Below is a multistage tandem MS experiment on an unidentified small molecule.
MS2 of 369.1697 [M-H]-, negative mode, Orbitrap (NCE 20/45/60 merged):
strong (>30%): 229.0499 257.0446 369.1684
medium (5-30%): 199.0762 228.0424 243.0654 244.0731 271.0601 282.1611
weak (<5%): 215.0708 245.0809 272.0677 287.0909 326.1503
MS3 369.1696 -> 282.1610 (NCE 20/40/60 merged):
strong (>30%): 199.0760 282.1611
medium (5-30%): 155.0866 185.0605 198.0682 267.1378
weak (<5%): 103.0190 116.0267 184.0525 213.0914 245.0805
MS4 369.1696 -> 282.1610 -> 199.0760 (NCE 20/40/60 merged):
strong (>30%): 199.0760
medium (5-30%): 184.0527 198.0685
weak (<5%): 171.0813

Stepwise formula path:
C22H25O5- -(C3H3O3)-> C19H22O2- -(C6H11)-> C13H11O2-
Q: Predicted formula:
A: C22H26O5
Q: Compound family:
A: Organoheterocyclic compounds / Naphthofurans
Q: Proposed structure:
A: COC1=C(C)C(=O)c2c(cc(O)c3c2OC(C)C3(C)CCC=C(C)C)C1=O
Q: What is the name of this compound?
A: Furaquinocin C
